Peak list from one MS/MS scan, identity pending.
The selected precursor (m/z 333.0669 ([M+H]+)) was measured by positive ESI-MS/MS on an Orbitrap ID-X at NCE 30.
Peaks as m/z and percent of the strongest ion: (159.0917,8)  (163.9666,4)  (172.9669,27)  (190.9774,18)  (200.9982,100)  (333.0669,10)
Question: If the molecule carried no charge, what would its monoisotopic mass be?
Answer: 332.0596
Question: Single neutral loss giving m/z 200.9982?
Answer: C8H8N2
Question: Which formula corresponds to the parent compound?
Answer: C16H14Cl2N4
Question: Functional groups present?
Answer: aniline nitrogen, benzene ring, pyridine, imidazole, aryl chloride
Question: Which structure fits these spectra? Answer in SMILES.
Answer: Cc1nc2ccccc2n1C1CN(c2ncc(Cl)cc2Cl)C1
